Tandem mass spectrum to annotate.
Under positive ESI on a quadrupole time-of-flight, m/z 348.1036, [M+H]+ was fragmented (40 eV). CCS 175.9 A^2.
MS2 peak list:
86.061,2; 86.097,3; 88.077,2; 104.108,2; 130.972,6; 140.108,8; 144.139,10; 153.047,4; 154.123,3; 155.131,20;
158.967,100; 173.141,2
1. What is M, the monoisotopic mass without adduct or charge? 347.0958
2. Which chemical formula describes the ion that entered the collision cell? C15H23ClNO4S+
3. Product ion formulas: 158.967 C6H4ClOS+; 155.131 C9H17NO+; 154.123 C9H16NO+; 144.139 C8H18NO+; 140.108 C8H14NO+; 130.972 C5H4ClS+
4. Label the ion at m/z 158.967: C6H4ClOS+
5. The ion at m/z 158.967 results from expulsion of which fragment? C9H19NO3
6. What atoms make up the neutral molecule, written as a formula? C15H22ClNO4S
7. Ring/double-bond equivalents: 5
8. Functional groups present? amide; alcohol; benzene ring; aryl chloride
9. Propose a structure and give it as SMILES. CC(CO)C(C)NC(=O)C(C)(C)S(=O)(=O)c1ccc(Cl)cc1
10. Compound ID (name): 2-(4-chlorobenzenesulfonyl)-N-(4-hydroxy-3-methylbutan-2-yl)-2-methylpropanamide
